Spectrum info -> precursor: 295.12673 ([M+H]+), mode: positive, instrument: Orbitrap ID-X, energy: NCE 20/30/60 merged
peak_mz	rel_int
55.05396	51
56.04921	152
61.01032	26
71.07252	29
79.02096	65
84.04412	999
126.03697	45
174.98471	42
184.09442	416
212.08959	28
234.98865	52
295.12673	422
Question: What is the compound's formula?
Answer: C12H17F3N2O3
Question: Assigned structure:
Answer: CC1(C)CN(C(=O)C2CCC(=O)N2)CC(C(F)(F)F)O1
